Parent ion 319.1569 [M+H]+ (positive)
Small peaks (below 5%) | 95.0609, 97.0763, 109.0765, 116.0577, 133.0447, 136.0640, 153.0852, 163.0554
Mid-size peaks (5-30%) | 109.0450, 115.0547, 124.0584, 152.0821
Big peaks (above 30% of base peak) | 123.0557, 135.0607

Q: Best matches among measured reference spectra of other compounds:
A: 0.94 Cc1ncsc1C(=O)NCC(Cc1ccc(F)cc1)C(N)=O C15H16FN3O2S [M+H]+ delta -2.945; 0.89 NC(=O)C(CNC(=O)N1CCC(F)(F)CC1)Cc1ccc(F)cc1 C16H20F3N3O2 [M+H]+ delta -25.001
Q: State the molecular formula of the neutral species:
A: C16H19FN4O2
Q: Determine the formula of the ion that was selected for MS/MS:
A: C16H20FN4O2+
Q: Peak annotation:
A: 163.0554 C10H8FO+; 152.0821 C7H10N3O+; 135.0607 C9H8F+; 133.0447 C9H6F+; 123.0557 C6H7N2O+; 115.0547 C9H7+; 109.0450 C7H6F+; 97.0763 C5H9N2+
Q: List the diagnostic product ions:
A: 109.0450 = fluorobenzyl
Q: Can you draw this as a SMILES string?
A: Cc1cc(C(=O)NCC(Cc2ccc(F)cc2)C(N)=O)n(C)n1
Q: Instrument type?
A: Bruker timsTOF Pro 2
Q: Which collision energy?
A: 40 eV
Q: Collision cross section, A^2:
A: 171.4
